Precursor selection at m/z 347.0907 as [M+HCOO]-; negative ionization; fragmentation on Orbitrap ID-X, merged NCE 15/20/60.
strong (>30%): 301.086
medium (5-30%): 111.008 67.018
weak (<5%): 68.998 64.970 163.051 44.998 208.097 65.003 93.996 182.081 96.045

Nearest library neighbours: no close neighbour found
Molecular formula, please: C12H18N2O5S
Molecular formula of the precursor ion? C13H19N2O7S-
Fragment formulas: 301.086 C12H17N2O5S-; 68.998 C3HO2-; 67.018 C4H3O-
Q: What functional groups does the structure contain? amide, sulfonamide, morpholine, furan
Proposed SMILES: CCC1COCCN1C(=O)c1coc(S(=O)(=O)NC)c1
